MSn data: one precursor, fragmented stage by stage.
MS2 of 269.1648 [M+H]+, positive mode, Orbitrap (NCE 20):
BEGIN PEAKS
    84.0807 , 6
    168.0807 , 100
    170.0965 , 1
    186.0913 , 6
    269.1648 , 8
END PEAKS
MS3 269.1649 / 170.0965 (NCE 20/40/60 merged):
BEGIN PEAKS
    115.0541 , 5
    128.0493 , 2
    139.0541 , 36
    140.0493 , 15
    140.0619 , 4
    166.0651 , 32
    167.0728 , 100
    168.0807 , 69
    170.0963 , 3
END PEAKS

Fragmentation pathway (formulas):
C17H21N2O+, minus C5H9NO gives C12H12N+
formula: C17H20N2O
smiles: N1CCC(OC(c2ccccc2)c2ccccn2)CC1
